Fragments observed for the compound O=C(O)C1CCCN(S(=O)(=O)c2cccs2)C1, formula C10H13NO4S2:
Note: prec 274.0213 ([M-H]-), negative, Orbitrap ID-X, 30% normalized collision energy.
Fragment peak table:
{"mz": [64.9698,146.9575,161.9684,230.0309],
 "RelativeIntensity": [56,148,86,999]}
